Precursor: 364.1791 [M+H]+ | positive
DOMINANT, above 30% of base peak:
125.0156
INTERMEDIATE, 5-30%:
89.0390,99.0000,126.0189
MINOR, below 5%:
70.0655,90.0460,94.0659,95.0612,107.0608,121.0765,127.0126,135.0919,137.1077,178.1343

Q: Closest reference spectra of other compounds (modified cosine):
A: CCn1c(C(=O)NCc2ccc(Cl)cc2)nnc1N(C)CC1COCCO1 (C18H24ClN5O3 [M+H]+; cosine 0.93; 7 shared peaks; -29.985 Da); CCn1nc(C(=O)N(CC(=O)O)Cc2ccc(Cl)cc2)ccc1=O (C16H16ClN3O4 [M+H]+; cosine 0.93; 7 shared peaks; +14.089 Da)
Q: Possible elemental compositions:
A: C19H26ClN3O2 (+1.3 ppm), C9H24ClF2N9O2 (+2.4 ppm), C14H26FN5O3S (-6.1 ppm), C15H22ClN9 (+8.7 ppm), C9H21F4N9O2 (-9.9 ppm); 57 CHNOPSFCl formulas within 10 ppm
Q: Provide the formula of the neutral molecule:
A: C19H26ClN3O2
Q: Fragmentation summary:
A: 178.1343 C10H16N3+; 135.0919 C8H11N2+; 125.0156 C7H6Cl+; 107.0608 C6H7N2+; 89.0390 C7H5+
Q: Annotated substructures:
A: alcohol, tertiary amine, benzene ring, piperidine, pyrazole, aryl chloride
Q: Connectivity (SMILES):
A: Cn1nccc1C1CCN(CC(O)COCc2ccccc2Cl)CC1
Q: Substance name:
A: 1-[(2-chlorophenyl)methoxy]-3-[4-(1-methyl-1H-pyrazol-5-yl)piperidin-1-yl]propan-2-ol
Q: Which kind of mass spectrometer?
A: Bruker timsTOF Pro 2
Q: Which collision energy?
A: 60 eV
Q: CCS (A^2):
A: 182.2
